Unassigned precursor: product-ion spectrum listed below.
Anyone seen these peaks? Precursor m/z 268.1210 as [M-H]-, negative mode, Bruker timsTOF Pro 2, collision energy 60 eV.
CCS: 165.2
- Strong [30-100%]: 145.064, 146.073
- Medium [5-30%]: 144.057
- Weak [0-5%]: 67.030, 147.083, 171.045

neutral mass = 269.1277
formula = C14H15N5O
groups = amide, benzene ring, imidazole, pyrazole
smiles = CCn1c(NC(=O)c2cc[nH]n2)nc2cc(C)ccc21
